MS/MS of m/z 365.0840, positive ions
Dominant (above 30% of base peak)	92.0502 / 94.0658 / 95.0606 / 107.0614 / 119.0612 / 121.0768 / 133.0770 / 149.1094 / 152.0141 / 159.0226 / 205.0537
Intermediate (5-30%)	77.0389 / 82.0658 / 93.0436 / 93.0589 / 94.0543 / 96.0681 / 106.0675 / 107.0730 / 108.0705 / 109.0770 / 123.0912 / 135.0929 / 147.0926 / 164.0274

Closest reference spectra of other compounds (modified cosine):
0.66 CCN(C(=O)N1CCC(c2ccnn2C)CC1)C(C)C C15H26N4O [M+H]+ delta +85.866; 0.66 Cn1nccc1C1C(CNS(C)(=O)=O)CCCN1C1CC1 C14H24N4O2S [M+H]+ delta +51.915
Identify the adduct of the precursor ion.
[M+H]+
Neutral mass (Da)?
364.0761
Candidate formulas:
C9H8F4N10O2 (-0.2 ppm), C16H17ClN4O2S (+1.8 ppm), C14H22ClN2O3PS (-2.8 ppm), C15H19Cl2FN2O3 (+2.9 ppm), C9H20Cl2FN6O2P (+5.7 ppm); 146 CHNOPSFCl formulas within 10 ppm
Which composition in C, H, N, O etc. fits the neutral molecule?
C16H17ClN4O2S
Are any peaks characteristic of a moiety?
77.0389 = phenyl
Best-matching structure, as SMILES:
CCc1nc(S(=O)(=O)Nc2ccc(Cl)cc2C#N)cn1CC1CC1
What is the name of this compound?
N-(4-chloro-2-cyanophenyl)-1-(cyclopropylmethyl)-2-ethyl-1H-imidazole-4-sulfonamide
Which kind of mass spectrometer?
Bruker timsTOF Pro 2
CE:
60 eV
Collision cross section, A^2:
182.8
